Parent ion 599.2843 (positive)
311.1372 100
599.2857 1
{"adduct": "[2M+Na]+", "formula": "C16H20N2O3", "fragments": "311.1372 C16H20N2NaO3+", "instrument": "Bruker timsTOF Pro 2", "collision_energy": "20 eV", "ccs": "297.7"}
